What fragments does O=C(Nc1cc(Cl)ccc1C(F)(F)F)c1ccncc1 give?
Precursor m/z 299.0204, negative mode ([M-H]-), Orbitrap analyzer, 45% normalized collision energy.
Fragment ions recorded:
large (>30%): 219.977 299.019 | medium (5-30%): 184.001 193.998 | small (<5%): 41.998 68.995 194.982 271.025
